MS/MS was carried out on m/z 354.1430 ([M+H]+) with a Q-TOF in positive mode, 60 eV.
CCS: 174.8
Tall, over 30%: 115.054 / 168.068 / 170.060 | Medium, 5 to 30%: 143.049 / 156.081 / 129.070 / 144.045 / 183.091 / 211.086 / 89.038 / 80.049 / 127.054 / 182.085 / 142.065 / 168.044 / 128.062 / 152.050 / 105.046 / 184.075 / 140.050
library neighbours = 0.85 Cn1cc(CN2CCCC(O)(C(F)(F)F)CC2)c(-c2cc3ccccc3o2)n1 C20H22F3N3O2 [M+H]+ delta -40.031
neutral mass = 353.1351
candidate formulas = C17H18F3N3O2 (+1.7 ppm), C16H29Cl2NOS (+2.9 ppm), C13H25FN3O3PS (+5.4 ppm), C19H25ClFNS (-6.5 ppm), C16H26Cl2FNO2 (+9.2 ppm); 70 CHNOPSFCl formulas within 10 ppm
formula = C17H18F3N3O2
rdbe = 9
smiles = CN(Cc1cn(C)nc1-c1cc2ccccc2o1)CC(O)C(F)(F)F
